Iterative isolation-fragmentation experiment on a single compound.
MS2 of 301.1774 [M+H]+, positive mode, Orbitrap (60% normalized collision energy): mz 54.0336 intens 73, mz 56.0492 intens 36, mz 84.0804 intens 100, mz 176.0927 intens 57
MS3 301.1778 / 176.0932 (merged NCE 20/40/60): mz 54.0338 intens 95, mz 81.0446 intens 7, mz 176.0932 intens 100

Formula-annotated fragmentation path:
C15H21N6O+, minus C7H11NO gives C8H10N5+
Q: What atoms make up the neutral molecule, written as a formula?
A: C15H20N6O
Q: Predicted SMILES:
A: CC(=O)N1CCC(Nc2ccc3nnc(C4CC4)n3n2)CC1
